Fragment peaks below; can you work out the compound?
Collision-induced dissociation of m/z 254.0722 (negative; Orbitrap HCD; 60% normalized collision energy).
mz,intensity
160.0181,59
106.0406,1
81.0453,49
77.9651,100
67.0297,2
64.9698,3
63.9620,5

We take [M-H]-, so the intact neutral weighs 254.0722 + 1.0073 = 255.0795 Da.
The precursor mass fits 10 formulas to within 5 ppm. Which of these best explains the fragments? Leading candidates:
C7H7F2N9 +0.9 ppm, 51%
C9H13N5O2S +1.9 ppm, 100%
C6H14FN5O3S -2.6 ppm, 99%
C7H18N3O3PS -4.6 ppm, 99%
Parsimony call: C9H13N5O2S (+1.9 ppm, RDBE 6) beats C6H14FN5O3S, which covers the fragments equally but needs more heteroatom kinds.
Going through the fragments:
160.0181 C4H6N3O2S-, loss of C5H6N2
81.0453 C4H5N2-, loss of C5H7N3O2S
77.9651 NO2S-, loss of C9H12N4
63.9620 O2S-, loss of C9H12N5
Portions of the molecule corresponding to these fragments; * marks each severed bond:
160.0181 *NS(=O)(=O)c1cn(C)cn1
77.9651 *NS(*)(=O)=O
It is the C9H13N5O2S compound drawn as n1(C)cnc(S(=O)(=O)NCc2cn[nH]c2C)c1.
